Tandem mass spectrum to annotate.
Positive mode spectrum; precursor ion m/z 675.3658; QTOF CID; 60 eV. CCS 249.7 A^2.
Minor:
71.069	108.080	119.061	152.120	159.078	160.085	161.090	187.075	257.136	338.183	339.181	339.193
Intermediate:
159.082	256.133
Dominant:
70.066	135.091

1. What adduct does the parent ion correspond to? [2M+H]+
2. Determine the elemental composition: C20H23N3O2
3. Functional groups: amide; benzene ring; pyrrolidine; furan; pyrazole
4. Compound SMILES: Cc1cc2occ(CC(=O)N3CCCC3c3cnn(C)c3)c2cc1C
